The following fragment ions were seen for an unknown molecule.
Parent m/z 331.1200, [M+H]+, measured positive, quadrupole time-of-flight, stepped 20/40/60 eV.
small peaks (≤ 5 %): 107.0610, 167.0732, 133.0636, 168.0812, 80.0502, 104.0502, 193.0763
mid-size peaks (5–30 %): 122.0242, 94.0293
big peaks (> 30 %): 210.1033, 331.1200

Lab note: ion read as [M+H]+, so M = 331.1200 - 1.0073 = 330.1127 Da.
For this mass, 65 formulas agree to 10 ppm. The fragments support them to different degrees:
C16H15FN4O3 -0.3 ppm, 100%
C19H14N4O2 +3.2 ppm, 100%
C9H12F2N10O2 +4.4 ppm, 100%
C11H18N6O4S +5.1 ppm, 100%
Tie-break: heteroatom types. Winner C19H14N4O2 (+3.2 ppm, RDBE 15); runner-up C16H15FN4O3 needs more element kinds.
Can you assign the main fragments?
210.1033 C13H12N3+, loss of C6H3NO2
122.0242 C6H4NO2+, loss of C13H11N3
94.0293 C5H4NO+, loss of C14H11N3O
Fragments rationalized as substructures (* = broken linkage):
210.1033 *Nc1nc2ccccc2n1-c1ccccc1
122.0242 *C(=O)c1ccc(O)nc1
94.0293 *c1ccc(O)nc1
Correct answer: O=C(Nc1nc2ccccc2n1-c1ccccc1)c1ccc(O)nc1 with formula C19H14N4O2
